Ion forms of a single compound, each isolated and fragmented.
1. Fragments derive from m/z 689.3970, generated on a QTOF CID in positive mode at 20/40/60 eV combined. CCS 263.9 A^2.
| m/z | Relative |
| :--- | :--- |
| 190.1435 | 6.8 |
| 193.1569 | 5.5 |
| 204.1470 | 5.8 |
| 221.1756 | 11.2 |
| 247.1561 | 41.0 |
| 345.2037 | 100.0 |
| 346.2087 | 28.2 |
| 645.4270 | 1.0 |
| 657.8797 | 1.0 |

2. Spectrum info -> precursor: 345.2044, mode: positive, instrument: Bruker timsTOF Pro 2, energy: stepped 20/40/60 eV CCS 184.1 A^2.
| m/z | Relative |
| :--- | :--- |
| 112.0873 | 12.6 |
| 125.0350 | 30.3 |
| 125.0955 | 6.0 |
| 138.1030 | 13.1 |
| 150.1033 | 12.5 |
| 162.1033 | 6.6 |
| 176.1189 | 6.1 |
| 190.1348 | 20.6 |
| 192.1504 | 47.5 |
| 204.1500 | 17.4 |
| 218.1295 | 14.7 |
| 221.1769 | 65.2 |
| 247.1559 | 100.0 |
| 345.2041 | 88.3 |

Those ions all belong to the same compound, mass 344.1949 from 689.3970 as [2M+H]+, 344.1971 from 345.2044 as [M+H]+.
1. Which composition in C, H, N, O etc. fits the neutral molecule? C17H24N6O2
2. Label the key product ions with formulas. from the [M+H]+ precursor, 247.1559 C13H19N4O+, 221.1769 C12H21N4+, 192.1504 C11H18N3+, 190.1348 C11H16N3+, 125.0350 C5H5N2O2+
3. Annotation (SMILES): CC(C)c1n[nH]c(C2CN(C(=O)c3c[nH]c(=O)n3C)CC2C2CC2)n1
